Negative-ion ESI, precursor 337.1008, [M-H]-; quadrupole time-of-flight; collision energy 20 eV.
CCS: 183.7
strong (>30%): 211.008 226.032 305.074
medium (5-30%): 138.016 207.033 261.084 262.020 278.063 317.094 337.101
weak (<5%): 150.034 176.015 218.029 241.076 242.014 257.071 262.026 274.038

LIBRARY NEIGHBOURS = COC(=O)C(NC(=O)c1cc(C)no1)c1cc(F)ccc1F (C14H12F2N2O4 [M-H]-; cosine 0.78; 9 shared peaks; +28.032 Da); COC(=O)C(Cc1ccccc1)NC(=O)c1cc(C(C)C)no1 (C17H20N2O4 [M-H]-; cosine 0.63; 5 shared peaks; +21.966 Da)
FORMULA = C16H16F2N2O4
SMILES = Fc1ccc(C(NC(=O)c2cc(C(C)C)no2)C(=O)OC)c(F)c1
